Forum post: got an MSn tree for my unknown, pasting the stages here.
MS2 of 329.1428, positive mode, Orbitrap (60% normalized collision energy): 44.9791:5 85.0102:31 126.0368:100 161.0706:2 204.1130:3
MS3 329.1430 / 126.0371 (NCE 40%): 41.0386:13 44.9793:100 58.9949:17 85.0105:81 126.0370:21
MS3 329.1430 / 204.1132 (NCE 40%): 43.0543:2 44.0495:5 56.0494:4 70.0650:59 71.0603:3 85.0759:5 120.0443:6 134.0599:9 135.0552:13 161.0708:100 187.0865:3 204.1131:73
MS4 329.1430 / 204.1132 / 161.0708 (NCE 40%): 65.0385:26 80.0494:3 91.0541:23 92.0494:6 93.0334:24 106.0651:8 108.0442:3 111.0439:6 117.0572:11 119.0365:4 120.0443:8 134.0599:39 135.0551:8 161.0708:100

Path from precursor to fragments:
C17H21N4OS+, minus C11H13N3O gives C6H8NS+
C17H21N4OS+, minus C6H7NS gives C11H14N3O+, minus C2H5N gives C9H9N2O+
adduct	[M+H]+
formula	C17H20N4OS
smiles	Cc1nc(C)c(CN2CCN(c3nc4ccccc4o3)CC2)s1
name	2-{4-[(2,4-dimethyl-1,3-thiazol-5-yl)methyl]piperazin-1-yl}-1,3-benzoxazole
